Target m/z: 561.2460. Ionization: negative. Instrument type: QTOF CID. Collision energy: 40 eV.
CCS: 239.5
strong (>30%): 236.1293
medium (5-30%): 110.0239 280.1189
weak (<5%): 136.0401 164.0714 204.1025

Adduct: [2M-H]-
Formula: C14H19NO5
Smiles: COC1(C)CC(NC(=O)c2ccc(C(=O)O)o2)C1(C)C
